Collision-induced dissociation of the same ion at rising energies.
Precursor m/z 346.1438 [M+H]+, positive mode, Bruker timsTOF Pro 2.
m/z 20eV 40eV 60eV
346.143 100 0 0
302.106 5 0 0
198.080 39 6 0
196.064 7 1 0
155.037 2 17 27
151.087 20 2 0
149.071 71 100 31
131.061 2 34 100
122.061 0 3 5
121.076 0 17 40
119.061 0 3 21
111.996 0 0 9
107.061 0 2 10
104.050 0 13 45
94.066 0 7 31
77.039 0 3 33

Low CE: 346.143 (C17H21ClN5O+) most intense. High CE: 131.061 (C8H7N2+) most intense.
Fragmentation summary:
198.080 C9H13ClN3+; 155.037 C7H8ClN2+; 151.087 C8H11N2O+; 149.071 C8H9N2O+; 131.061 C8H7N2+; 121.076 C7H9N2+; 119.061 C7H7N2+; 104.050 C7H6N+
Assigned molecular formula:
C17H20ClN5O
In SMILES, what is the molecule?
CC(C)c1ncncc1C(=O)N1CCN(c2ccc(Cl)cn2)CC1
